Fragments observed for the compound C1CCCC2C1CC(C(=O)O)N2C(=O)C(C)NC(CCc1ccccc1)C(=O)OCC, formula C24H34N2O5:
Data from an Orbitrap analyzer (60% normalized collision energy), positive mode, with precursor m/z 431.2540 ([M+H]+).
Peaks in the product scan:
strong (>30%): 91.054 117.070
medium (5-30%): 44.049 45.033 56.049 73.065 102.055 124.112 130.086 134.096 160.112 170.118
